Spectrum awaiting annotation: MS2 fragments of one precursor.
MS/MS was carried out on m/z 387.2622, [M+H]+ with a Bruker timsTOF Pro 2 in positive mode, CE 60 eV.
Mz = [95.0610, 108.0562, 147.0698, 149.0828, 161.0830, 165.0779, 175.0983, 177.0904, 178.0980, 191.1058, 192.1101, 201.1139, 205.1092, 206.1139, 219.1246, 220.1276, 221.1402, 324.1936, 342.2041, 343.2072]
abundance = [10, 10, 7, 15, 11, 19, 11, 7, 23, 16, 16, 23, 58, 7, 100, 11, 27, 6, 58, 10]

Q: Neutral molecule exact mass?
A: 386.2543
Q: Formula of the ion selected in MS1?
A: C19H31N8O+
Q: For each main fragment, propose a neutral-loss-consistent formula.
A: 342.2041 C17H24N7O+, 221.1402 C11H17N4O+, 219.1246 C11H15N4O+, 205.1092 C10H13N4O+, 201.1139 C11H13N4+, 178.0980 C9H12N3O+, 165.0779 C7H9N4O+, 149.0828 C7H9N4+
Q: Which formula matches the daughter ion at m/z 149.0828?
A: C7H9N4+
Q: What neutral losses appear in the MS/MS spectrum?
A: C2H7N (dimethylamine or ethylamine) to 342.2041
Q: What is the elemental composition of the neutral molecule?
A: C19H30N8O
Q: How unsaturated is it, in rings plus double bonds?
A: 9
Q: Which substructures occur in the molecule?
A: alcohol, tertiary amine, piperazine, pyrrolidine, pyrazole, pyrimidine
Q: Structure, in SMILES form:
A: c1(N2CCN(c3cnn(C)c3)CC2)cc(N2CC(O)CC2CN(C)C)ncn1
